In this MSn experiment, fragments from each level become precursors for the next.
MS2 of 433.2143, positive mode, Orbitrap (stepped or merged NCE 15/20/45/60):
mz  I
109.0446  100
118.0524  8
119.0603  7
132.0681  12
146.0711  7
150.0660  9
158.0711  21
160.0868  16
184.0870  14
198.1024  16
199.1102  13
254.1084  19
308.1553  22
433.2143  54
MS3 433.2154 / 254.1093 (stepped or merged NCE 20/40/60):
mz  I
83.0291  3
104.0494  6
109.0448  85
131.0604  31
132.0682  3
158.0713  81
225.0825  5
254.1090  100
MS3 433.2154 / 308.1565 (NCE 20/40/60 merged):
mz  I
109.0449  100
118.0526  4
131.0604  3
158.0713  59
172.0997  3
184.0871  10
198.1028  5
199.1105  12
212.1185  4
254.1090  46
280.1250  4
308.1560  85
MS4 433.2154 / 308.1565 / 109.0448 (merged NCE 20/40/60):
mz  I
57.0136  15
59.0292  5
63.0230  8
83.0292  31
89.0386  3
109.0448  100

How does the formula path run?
C24H26FN6O+, minus C9H13N3O gives C15H13FN3+
C24H26FN6O+, minus C5H7N3O gives C19H19FN3+, minus C12H13N3 gives C7H6F+
Adduct: [M+H]+
Formula: C24H25FN6O
Class: Organoheterocyclic compounds > Benzimidazoles
Smiles: CN(c1nccc(=O)[nH]1)C1CCN(c2nc3ccccc3n2Cc2ccc(F)cc2)CC1
Name: Mizolastine
